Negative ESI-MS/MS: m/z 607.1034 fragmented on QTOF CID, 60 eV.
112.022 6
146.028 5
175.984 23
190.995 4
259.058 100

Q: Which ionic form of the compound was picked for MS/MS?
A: [2M-H]-
Q: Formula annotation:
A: C11H16N2O4S2
Q: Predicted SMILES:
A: Cc1nc(C)c(S(=O)(=O)N2CC(C)C(C(=O)O)C2)s1
Q: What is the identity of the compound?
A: rac-(3R,4R)-1-[(2,4-dimethyl-1,3-thiazol-5-yl)sulfonyl]-4-methylpyrrolidine-3-carboxylic acid
